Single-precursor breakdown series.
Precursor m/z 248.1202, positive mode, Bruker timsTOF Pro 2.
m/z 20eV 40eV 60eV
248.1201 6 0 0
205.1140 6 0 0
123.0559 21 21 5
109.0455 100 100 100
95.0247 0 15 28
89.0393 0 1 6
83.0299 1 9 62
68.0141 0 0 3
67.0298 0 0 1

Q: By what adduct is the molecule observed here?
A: [M+H]+
Q: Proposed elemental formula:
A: C13H14FN3O
Q: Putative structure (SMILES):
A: CCn1cnc(C(=O)NCc2ccc(F)cc2)c1
